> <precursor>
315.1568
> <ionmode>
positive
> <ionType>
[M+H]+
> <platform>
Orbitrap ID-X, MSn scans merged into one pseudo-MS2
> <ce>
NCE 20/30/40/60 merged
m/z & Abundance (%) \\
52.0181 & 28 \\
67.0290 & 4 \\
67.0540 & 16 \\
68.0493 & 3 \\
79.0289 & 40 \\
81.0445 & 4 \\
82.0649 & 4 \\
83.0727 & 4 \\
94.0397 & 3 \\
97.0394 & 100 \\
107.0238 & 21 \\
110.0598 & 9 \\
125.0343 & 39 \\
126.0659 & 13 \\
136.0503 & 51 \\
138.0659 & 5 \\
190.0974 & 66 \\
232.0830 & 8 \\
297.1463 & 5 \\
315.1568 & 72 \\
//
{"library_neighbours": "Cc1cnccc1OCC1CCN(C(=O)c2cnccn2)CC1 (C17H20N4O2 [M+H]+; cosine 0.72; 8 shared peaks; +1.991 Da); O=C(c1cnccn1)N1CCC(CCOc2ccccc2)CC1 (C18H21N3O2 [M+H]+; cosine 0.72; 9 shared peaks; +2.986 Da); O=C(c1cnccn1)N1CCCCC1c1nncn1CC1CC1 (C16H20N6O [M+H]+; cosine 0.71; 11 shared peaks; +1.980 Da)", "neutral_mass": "314.1491", "formula": "C15H18N6O2", "fragments": "190.0974 C10H12N3O+; 136.0503 C6H6N3O+; 97.0394 C4H5N2O+; 79.0289 C4H3N2+; 52.0181 C3H2N+", "smiles": "COc1nccnc1NC1CCN(C(=O)c2cnccn2)CC1", "name": "3-METHOXY-N-[1-(PYRAZINE-2-CARBONYL)PIPERIDIN-4-YL]PYRAZIN-2-AMINE"}
